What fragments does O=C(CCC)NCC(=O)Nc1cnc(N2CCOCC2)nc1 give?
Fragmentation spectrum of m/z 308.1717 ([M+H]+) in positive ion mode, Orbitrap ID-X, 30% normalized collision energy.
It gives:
91.054 | 5
98.096 | 6
100.075 | 11 C5H10NO+
116.107 | 83
119.049 | 15
128.070 | 9 C6H10NO2+
128.107 | 33
181.108 | 60 C8H13N4O+
193.072 | 100 C8H9N4O2+
238.130 | 47 C10H16N5O2+
308.173 | 7 C14H22N5O3+
